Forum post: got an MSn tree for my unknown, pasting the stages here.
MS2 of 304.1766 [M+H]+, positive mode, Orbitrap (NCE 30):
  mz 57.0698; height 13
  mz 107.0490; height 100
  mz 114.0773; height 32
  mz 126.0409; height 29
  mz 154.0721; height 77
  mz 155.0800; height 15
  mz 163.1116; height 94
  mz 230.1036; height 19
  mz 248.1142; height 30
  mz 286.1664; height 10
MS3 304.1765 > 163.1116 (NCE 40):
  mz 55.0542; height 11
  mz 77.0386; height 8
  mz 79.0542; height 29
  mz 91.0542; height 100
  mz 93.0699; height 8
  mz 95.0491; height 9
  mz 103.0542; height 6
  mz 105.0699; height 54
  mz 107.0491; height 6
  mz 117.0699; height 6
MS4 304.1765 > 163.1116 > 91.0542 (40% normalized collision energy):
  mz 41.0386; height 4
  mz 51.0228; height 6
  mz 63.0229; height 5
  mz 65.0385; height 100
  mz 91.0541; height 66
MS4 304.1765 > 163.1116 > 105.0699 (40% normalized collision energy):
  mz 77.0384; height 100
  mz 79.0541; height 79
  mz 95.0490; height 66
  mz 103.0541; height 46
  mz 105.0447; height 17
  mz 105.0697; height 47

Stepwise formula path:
C15H22N5O2+ -(C4H7N5O)-> C11H15O+ -(C4H8O)-> C7H7+
C15H22N5O2+ -(C4H7N5O)-> C11H15O+ -(C3H6O)-> C8H9+
FORMULA: C15H21N5O2
NAME: 2-[4-(butan-2-yl)phenoxy]-N-(2-ethyl-2H-tetrazol-5-yl)acetamide
SMILES: CCC(C)c1ccc(OCC(=O)Nc2nnn(CC)n2)cc1
